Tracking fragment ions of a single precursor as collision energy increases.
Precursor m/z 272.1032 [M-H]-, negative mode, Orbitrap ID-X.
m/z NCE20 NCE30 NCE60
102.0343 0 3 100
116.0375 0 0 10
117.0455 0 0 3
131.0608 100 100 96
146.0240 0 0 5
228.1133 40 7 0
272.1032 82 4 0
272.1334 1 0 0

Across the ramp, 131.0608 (C8H7N2-) is the base peak at the low end and 102.0343 (C7H4N-) at the high end.
Q: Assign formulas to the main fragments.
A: 228.1133 C13H14N3O-, 131.0608 C8H7N2-, 102.0343 C7H4N-
Q: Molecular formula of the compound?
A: C14H15N3O3
Q: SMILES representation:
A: Cn1nc(C(=O)N2CCC(C(=O)O)C2)c2ccccc21
